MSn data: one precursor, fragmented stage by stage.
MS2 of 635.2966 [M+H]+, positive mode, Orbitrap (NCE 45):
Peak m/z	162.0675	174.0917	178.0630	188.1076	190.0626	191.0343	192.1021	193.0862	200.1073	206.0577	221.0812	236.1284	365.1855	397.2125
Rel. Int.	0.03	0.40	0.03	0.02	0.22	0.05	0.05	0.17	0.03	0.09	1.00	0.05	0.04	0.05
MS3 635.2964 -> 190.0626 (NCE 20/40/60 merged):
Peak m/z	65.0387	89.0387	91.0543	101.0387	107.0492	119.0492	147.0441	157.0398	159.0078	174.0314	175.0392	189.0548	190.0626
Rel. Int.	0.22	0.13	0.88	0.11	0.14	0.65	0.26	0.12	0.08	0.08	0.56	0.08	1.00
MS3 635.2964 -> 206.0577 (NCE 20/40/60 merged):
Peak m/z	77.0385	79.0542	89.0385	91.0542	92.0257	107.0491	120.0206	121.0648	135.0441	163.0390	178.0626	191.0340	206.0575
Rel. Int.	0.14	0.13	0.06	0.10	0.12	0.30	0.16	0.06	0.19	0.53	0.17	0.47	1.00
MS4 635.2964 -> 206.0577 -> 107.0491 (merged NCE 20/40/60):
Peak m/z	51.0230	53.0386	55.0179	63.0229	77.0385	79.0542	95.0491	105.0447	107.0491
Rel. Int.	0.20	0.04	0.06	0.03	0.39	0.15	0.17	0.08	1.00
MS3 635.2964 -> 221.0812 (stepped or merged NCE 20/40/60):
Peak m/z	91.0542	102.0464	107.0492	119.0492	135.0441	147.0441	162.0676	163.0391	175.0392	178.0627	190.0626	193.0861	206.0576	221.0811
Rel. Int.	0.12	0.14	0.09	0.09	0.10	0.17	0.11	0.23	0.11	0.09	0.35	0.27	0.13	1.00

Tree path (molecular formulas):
C35H43N2O9+ -(C24H33N2O6)-> C11H10O3+
C35H43N2O9+ -(C24H33N2O5)-> C11H10O4+ -(C4H3O3)-> C7H7O+
C35H43N2O9+ -(C23H30N2O5)-> C12H13O4+
- Elemental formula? C35H42N2O9
- So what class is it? Alkaloids and derivatives > Yohimbine alkaloids
- NPClassifier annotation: Alkaloids; Tryptophan alkaloids; Yohimbine-like alkaloids
- What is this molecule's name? rescinnamine
- Assigned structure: COC(=O)C1C2CC3c4[nH]c5cc(OC)ccc5c4CCN3CC2CC(OC(=O)C=Cc2cc(OC)c(OC)c(OC)c2)C1OC
